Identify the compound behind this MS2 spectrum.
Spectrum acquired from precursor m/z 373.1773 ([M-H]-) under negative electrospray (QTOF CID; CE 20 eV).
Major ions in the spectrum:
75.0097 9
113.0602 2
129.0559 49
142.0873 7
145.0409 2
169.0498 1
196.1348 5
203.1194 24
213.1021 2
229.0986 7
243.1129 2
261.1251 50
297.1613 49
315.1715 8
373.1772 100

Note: [M-H]- assumed; M = 373.1773 + 1.0073 = 374.1846 Da.
With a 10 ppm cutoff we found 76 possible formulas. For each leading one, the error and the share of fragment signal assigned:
C11H28FN6O5P +0.8 ppm, 94%
C20H26N2O5 +1.1 ppm, 96%
C10H24F2N8O5 +2.1 ppm, 94%
C14H27N6O4P +3.8 ppm, 93%
C13H23FN8O4 +5.2 ppm, 93%
With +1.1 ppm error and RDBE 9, C20H26N2O5 fits the fragments better than the alternatives.
Working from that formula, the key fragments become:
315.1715 C18H23N2O3-, loss of C2H2O2
297.1613 C18H21N2O2-, loss of C2H4O3
261.1251 C14H17N2O3-, loss of C6H8O2
203.1194 C12H15N2O-, loss of C8H10O4
142.0873 C7H12NO2-, loss of C13H13NO3
129.0559 C6H9O3-, loss of C14H16N2O2
75.0097 C2H3O3-, loss of C18H22N2O2
Cleavage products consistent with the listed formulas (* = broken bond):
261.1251 *OCC(=O)Nc1ccccc1C(=O)NC1CCCC1
203.1194 *Nc1ccccc1C(=O)NC1CCCC1
129.0559 *OC(=O)C1(O)CCCC1
The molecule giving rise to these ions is O=C(COC(=O)C1(O)CCCC1)Nc1ccccc1C(=O)NC1CCCC1 (C20H26N2O5).
